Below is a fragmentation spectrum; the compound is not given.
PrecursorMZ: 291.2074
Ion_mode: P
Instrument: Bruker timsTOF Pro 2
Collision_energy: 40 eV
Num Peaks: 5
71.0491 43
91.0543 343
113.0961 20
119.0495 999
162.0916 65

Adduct [M+H]+ -> M = 291.2074 - 1.0073 = 290.2001 Da
Entry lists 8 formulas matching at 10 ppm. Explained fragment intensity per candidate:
C10H26N8S 0.0 ppm, 4%
C17H26N2O2 +2.4 ppm, 100%
C15H31O3P -3.3 ppm, 4%
C16H31ClO2 -3.9 ppm, 4%
C12H27ClN6 +5.3 ppm, 77%
On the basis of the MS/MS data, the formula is C17H26N2O2 (+2.4 ppm; 6 rings and double bonds).
Which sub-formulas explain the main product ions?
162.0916 C10H12NO+, loss of C7H15NO
119.0495 C8H7O+, loss of C9H20N2O
91.0543 C7H7+, loss of C10H20N2O2; benzyl/tropylium
71.0491 C4H7O+, loss of C13H20N2O
Fragments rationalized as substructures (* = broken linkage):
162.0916 *Cc1cccc(C(=O)N(C)C)c1
119.0495 *Cc1cccc(C(*)=O)c1
91.0543 *Cc1cccc(*)c1
71.0491 *C1CCCO1
Here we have N,N-dimethyl-3-({[1-(oxolan-2-yl)propyl]amino}methyl)benzamide, C17H26N2O2, whose SMILES is CCC(NCc1cccc(C(=O)N(C)C)c1)C1CCCO1.
